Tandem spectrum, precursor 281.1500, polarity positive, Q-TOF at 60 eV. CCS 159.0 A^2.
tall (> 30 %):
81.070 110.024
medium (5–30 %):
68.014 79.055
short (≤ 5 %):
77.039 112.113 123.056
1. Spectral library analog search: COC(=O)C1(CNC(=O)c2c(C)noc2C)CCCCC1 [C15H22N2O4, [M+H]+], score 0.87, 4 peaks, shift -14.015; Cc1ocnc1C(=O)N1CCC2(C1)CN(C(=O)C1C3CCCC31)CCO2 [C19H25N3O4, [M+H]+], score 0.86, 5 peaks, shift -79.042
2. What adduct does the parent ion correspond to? [M+H]+
3. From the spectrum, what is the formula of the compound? C14H20N2O4
4. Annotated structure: COC(=O)C1(N(C)C(=O)c2ncoc2C)CCCCC1
